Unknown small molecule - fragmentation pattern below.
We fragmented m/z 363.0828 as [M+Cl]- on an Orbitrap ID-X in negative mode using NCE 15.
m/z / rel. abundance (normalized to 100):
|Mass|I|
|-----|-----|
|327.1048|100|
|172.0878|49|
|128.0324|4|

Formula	C17H14F2N4O
Smiles	Cc1cc(NC(=O)Nc2ccc(F)c(F)c2)n(-c2ccccc2)n1
